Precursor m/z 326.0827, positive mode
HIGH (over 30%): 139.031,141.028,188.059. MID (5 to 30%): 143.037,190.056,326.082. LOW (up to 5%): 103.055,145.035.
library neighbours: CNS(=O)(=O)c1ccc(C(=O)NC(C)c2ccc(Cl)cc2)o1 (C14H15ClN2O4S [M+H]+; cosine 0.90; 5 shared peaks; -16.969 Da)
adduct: [M+H]+
neutral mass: 325.0749
formula: C15H17Cl2N3O
fragments: 188.059 C7H11ClN3O+; 143.037 C6H8ClN2+; 139.031 C8H8Cl+; 103.055 C8H7+
smiles: Cc1nn(CC(=O)NC(C)c2ccccc2Cl)c(C)c1Cl
instrument: Bruker timsTOF Pro 2
collision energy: 20 eV
ccs: 177.7
